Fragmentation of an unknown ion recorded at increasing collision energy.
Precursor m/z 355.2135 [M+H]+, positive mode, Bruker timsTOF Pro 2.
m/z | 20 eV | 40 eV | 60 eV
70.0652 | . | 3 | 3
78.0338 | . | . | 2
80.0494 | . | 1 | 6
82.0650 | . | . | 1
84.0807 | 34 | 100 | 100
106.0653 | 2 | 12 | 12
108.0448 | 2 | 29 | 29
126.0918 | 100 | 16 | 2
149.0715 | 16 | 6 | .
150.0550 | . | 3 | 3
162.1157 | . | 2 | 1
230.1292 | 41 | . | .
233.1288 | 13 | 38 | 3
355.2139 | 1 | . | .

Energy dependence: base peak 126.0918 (C7H12NO+) at low CE -> 84.0807 (C5H10N+) at high CE.
{"fragments": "233.1288 C13H17N2O2+, 230.1292 C13H16N3O+, 149.0715 C8H9N2O+, 126.0918 C7H12NO+, 108.0448 C6H6NO+, 106.0653 C7H8N+, 84.0807 C5H10N+", "formula": "C20H26N4O2", "name": "5-(1-acetylpiperidin-2-yl)-1-methyl-N-[1-(pyridin-2-yl)ethyl]-1H-pyrrole-2-carboxamide", "smiles": "CC(=O)N1CCCCC1c1ccc(C(=O)NC(C)c2ccccn2)n1C"}
